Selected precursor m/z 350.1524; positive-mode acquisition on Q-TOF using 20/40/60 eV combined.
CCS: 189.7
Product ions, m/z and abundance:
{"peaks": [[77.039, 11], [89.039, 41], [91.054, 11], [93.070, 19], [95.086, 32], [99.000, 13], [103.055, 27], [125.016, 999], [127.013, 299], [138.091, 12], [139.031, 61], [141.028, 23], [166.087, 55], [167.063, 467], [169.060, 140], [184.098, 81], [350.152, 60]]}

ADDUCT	[M+H]+
FORMULA	C19H24ClNO3
NAME	6-{[1-(4-chlorophenyl)-2-methylpropyl]carbamoyl}spiro[3.3]heptane-2-carboxylic acid
SMILES	CC(C)C(NC(=O)C1CC2(CC(C(=O)O)C2)C1)c1ccc(Cl)cc1
